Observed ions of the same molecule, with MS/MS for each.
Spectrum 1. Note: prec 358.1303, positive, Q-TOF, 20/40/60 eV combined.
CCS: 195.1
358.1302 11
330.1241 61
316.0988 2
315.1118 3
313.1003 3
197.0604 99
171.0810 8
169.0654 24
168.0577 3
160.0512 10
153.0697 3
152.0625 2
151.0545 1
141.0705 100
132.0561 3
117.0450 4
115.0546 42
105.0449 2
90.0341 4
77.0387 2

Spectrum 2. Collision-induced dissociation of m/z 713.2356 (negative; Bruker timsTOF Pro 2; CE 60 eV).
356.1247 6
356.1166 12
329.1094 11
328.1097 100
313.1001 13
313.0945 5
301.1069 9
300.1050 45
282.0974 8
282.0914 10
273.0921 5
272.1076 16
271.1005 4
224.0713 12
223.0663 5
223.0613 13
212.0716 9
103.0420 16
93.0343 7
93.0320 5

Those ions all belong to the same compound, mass 357.1230 from 358.1303 as [M+H]+, 357.1214 from 713.2356 as [2M-H]-.
Formula	C20H15N5O2
Fragments	from the [M+H]+ precursor, 197.0604 C13H9O2+; 171.0810 C12H11O+; 169.0654 C12H9O+; 141.0705 C11H9+; 90.0341 C6H4N+
Smiles	O=C(Nc1cccc(-c2nnn[nH]2)c1)c1cccc(Oc2ccccc2)c1
